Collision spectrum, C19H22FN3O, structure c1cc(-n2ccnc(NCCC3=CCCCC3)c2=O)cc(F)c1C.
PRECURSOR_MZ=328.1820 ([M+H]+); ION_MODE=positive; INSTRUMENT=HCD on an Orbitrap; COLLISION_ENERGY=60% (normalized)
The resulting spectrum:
67.0542 100
81.0699 15
123.0605 15
135.0480 11
136.0558 52
148.0558 14
150.0715 12
162.0715 39
177.0825 62
205.0774 39
220.0883 25
232.0883 94
